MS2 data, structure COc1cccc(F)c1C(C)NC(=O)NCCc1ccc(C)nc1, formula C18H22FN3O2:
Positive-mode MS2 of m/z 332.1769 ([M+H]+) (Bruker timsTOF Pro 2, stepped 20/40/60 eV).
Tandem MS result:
mz=77.039 abundance=10
mz=103.055 abundance=26
mz=107.073 abundance=14
mz=120.081 abundance=26
mz=153.072 abundance=100
mz=163.087 abundance=26
mz=180.114 abundance=36
mz=332.178 abundance=18
